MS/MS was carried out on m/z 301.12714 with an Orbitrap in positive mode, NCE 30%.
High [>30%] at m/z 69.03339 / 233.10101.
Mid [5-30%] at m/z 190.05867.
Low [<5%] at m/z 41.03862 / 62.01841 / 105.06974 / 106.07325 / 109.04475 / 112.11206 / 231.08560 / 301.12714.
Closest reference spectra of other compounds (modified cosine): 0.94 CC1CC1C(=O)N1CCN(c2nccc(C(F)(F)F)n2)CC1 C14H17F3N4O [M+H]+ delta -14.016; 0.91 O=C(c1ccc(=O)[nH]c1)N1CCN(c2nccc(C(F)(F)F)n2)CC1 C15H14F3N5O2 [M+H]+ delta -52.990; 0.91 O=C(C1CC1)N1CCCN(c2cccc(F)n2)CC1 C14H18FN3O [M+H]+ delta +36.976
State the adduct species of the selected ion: [M+H]+
Formula: C13H15F3N4O
Top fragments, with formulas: 233.10101 C9H12F3N4+; 190.05867 C7H7F3N3+; 69.03339 C4H5O+
Can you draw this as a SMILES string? O=C(C1CC1)N1CCN(c2nccc(C(F)(F)F)n2)CC1
